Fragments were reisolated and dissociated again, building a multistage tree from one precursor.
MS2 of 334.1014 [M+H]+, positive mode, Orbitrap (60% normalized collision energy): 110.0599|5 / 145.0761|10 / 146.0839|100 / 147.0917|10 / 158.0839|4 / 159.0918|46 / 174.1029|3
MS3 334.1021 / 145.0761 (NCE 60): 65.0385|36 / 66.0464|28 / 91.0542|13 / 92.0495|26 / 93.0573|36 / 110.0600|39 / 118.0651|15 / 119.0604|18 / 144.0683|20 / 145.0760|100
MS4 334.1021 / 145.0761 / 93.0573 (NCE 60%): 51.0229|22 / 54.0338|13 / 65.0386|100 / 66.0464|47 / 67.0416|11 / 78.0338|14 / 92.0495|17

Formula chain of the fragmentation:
C16H17FN3O2S+, minus C7H8FNO2S gives C9H9N2+
1. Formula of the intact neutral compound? C16H16FN3O2S
2. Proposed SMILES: Cc1ccn2cc(CCNS(=O)(=O)c3ccc(F)cc3)nc2c1
